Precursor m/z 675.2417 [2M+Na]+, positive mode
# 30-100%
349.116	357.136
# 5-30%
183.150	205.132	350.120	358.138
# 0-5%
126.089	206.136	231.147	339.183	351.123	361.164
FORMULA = C18H18N2O4
PRECURSOR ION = C36H36N4NaO8+
FRAGMENTS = 349.116 C18H18N2NaO4+
SMILES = COC(=O)C1c2ccccc2CCN1C(=O)c1ccn(C)c(=O)c1
INSTRUMENT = Bruker timsTOF Pro 2
COLLISION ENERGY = stepped 20/40/60 eV
CCS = 253.7
